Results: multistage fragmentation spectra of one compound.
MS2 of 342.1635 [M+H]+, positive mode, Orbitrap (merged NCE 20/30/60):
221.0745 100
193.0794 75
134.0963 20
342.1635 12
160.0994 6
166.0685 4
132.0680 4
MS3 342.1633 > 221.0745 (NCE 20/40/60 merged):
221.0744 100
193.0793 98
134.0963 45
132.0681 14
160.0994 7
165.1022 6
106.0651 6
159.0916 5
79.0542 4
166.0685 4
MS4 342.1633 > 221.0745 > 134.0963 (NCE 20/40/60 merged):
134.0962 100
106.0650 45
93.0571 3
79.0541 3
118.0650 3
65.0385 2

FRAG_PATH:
C19H24N3OS+ -(C8H11N)-> C11H13N2OS+ -(C2HNOS)-> C9H12N+
{"formula": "C19H23N3OS", "smiles": "Cc1ccc(C)c(NC(=O)CSc2nc(C)c3c(n2)CCCC3)c1"}
